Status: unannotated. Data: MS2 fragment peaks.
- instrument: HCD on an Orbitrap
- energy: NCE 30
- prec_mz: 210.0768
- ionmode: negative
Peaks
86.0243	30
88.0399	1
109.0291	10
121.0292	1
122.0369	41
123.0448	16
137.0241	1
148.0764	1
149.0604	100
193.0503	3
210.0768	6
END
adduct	[M-H]-
neutral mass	211.0845
precursor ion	C10H12NO4-
fragments	149.0604 C9H9O2-, 122.0369 C7H6O2-, 86.0243 C3H4NO2-
formula	C10H13NO4
rdbe	5
class	Phenylpropanoic acids
groups	carboxylic acid, phenol, primary amine, benzene ring
smiles	CC(N)(Cc1ccc(O)c(O)c1)C(=O)O
name	methyldopa
